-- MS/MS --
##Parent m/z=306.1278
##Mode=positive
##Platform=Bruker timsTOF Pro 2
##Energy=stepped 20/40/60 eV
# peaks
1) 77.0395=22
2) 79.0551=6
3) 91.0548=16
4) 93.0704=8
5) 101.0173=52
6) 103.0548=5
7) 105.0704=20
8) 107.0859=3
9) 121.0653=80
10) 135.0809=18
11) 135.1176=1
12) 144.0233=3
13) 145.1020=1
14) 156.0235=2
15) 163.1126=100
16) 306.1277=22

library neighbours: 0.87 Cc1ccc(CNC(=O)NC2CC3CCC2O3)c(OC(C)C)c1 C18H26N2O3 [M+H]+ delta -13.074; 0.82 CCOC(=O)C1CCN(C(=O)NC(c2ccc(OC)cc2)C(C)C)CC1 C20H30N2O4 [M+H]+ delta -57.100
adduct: [M+H]+
candidate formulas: C15H19N3O2S (+2.4 ppm), C12H23ClF3NS (+4.4 ppm), C17H17F2NO2 (-7.2 ppm); 39 CHNOPSFCl formulas within 10 ppm
formula: C15H19N3O2S
diagnostic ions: 91.0548 = benzyl/tropylium; 77.0395 = phenyl
groups: amide; benzene ring
smiles: CCCOc1cc(C)ccc1CNC(=O)c1snnc1C
name: 4-methyl-N-[(4-methyl-2-propoxyphenyl)methyl]-1,2,3-thiadiazole-5-carboxamide
